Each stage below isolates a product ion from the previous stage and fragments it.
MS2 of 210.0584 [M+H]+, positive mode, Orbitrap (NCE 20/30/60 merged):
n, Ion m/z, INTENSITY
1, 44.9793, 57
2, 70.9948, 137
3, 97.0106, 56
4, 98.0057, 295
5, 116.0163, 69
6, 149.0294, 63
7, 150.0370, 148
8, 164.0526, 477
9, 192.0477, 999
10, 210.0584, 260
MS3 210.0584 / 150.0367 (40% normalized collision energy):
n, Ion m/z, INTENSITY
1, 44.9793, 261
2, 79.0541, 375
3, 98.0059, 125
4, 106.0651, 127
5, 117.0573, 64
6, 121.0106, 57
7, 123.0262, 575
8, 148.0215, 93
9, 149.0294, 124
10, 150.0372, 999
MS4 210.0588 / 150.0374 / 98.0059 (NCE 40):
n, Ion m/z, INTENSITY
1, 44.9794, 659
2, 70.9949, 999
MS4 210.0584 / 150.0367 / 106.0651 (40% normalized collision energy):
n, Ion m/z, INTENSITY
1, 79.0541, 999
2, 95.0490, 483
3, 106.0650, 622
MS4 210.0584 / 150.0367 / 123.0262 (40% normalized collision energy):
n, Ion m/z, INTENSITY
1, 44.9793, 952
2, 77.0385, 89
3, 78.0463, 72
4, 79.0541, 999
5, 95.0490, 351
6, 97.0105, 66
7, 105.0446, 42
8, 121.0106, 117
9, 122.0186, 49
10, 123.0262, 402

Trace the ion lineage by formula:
C10H12NO2S+, minus C2H4O2 gives C8H8NS+, minus C4H4 gives C4H4NS+
C10H12NO2S+, minus C2H4O2 gives C8H8NS+, minus CS gives C7H8N+
C10H12NO2S+, minus C2H4O2 gives C8H8NS+, minus CHN gives C7H7S+
State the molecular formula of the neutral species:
C10H11NO2S
Top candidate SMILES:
C1(C(=O)O)C2CCC1(c1cscn1)C2
